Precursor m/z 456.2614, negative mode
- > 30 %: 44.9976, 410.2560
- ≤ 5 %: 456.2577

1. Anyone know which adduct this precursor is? [M+HCOO]-
2. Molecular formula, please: C23H33N5O2
3. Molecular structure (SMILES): CCCNc1cc(N2CCC(CCC(=O)Nc3ccc(OCC)cc3)CC2)ncn1
4. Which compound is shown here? N-(4-ethoxyphenyl)-3-{1-[6-(propylamino)pyrimidin-4-yl]piperidin-4-yl}propanamide
5. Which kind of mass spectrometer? Orbitrap ID-X
6. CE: 15% (normalized)
